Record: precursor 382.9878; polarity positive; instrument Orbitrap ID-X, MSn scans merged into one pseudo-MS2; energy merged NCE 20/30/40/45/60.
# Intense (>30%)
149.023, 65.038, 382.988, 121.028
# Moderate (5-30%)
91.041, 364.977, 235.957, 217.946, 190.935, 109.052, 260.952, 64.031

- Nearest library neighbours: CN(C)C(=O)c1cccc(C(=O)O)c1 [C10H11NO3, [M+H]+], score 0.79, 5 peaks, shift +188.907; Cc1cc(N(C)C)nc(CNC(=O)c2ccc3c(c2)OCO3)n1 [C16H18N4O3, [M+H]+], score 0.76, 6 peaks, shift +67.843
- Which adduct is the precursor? [M+H]+
- Neutral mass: 381.9814
- Molecular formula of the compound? C14H11IN2O3
- For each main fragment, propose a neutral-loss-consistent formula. 149.023 C8H5O3+; 121.028 C7H5O2+; 65.038 C5H5+
- Candidate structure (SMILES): Cc1nc(NC(=O)c2ccc3c(c2)OCO3)ccc1I
- Give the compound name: N-(5-iodo-6-methylpyridin-2-yl)-1,3-benzodioxole-5-carboxamide
